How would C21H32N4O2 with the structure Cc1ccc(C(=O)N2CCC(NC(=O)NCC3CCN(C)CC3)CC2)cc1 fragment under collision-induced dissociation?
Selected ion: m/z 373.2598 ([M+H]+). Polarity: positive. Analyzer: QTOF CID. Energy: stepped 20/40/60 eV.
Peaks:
<pre>
91.0547=60 = C7H7+
112.1126=148 = C7H14N+
119.0498=154 = C8H7O+
155.1185=999 = C8H15N2O+
219.1500=56 = C13H19N2O+
373.2606=387 = C21H33N4O2+
</pre>
